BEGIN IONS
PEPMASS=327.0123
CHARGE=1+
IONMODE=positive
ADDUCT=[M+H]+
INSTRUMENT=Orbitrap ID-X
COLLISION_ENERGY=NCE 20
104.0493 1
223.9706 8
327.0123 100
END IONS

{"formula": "C16H11BrN2O", "smiles": "O=c1c(Br)cc(-c2ccccn2)cn1-c1ccccc1"}
